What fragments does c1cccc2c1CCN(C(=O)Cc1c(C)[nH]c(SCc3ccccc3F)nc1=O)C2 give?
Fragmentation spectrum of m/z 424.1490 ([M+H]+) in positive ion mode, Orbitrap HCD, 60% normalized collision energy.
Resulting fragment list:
# Peak m/z	abundance (%)	label
55.0176	3	C3H3O+
96.0440	10	C5H6NO+
105.0696	3	C8H9+
109.0445	100	C7H6F+
117.0697	2	C9H9+
134.0961	24	C9H12N+
